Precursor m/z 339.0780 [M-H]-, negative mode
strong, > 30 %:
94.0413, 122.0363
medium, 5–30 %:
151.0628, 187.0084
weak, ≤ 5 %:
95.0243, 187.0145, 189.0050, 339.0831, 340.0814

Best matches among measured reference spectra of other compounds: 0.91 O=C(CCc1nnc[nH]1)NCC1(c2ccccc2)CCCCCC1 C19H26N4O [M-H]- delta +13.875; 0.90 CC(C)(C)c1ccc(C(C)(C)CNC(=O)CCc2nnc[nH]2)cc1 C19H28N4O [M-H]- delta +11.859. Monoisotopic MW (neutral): 340.0858. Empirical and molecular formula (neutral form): C15H18Cl2N4O. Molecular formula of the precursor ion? C15H17Cl2N4O-. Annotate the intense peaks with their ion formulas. 187.0084 C9H9Cl2-, 151.0628 C6H7N4O-, 122.0363 C5H4N3O-, 94.0413 C4H4N3-. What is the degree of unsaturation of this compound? 8. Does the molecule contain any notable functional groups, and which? amide; benzene ring; aryl chloride. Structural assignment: CC(C)(CNC(=O)CCc1nnc[nH]1)c1ccc(Cl)c(Cl)c1. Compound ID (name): N-[2-(3,4-dichlorophenyl)-2-methylpropyl]-3-(4H-1,2,4-triazol-3-yl)propanamide. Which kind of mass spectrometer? Bruker timsTOF Pro 2. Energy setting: 40 eV. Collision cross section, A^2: 177.5.
